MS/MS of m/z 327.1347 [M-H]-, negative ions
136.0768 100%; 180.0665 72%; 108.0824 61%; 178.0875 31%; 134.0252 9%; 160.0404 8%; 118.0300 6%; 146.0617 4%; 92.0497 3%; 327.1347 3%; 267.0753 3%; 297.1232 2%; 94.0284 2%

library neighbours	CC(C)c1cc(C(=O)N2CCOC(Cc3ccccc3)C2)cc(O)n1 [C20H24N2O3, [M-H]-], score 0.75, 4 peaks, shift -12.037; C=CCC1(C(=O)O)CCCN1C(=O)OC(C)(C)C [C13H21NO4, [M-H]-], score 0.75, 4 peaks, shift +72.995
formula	C18H20N2O4
fragments	180.0665 C9H10NO3-; 136.0768 C8H10NO-; 108.0824 C7H10N-
smiles	CC(C)n1ccc(C(=O)Nc2ccccc2OC2COC2)cc1=O
name	N-[2-(oxetan-3-yloxy)phenyl]-2-oxo-1-(propan-2-yl)-1,2-dihydropyridine-4-carboxamide
instrument	Bruker timsTOF Pro 2
collision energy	stepped 20/40/60 eV
ccs	183.8
